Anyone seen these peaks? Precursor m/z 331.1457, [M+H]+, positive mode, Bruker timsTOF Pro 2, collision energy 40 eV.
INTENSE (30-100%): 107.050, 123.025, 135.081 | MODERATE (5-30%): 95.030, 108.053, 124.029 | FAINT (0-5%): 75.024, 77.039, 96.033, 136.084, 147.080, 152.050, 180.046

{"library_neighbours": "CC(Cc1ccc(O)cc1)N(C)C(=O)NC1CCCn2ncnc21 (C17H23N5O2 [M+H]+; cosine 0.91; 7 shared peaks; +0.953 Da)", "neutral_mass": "330.1380", "candidate_formulas": "C18H19FN2O3 (+1.4 ppm), C11H27N2O5PS (+1.8 ppm), C14H18N8S (+2.8 ppm), C16H24FO4P (-3.6 ppm), C13H20ClFN6O (+4.0 ppm); 57 CHNOPSFCl formulas within 10 ppm", "formula": "C18H19FN2O3", "smiles": "CC(Cc1ccc(O)cc1)NC(=O)CNC(=O)c1cccc(F)c1"}
